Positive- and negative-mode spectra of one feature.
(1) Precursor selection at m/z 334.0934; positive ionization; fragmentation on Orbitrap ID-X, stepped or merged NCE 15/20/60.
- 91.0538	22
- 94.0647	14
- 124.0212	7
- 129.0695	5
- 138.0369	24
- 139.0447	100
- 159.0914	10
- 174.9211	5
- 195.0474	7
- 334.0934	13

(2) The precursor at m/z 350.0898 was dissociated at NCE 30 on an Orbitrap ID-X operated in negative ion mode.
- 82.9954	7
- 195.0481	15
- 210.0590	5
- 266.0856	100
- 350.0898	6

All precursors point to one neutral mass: 351.0967 from 334.0934 as [M+H-H2O]+, 351.0971 from 350.0898 as [M-H]-.
Q: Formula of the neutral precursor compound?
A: C17H21NO3S2
Q: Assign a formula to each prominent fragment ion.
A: from the [M+H-H2O]+ precursor, 195.0474 C10H11O2S+; 139.0447 C7H9NS+; 138.0369 C7H8NS+; 124.0212 C6H6NS+; 91.0538 C7H7+
Q: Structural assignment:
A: CC(O)(CNS(=O)(=O)c1ccc2c(c1)CCCC2)c1cccs1
